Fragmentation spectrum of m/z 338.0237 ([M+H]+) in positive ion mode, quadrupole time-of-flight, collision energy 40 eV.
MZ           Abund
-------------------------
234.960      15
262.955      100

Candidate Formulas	C13H5F6NO3 (-2.8 ppm), C13H11ClF3NO2S (+3.9 ppm), C9H9F6N3S2 (+6.6 ppm); 99 CHNOPSFCl formulas within 10 ppm
Formula	C13H11ClF3NO2S
Rdbe	7
Groups	amide; alcohol; benzene ring; thiophene; trifluoromethyl; aryl chloride
Smiles	c1cc2c(Cl)c(C(=O)NCCCO)sc2cc1C(F)(F)F
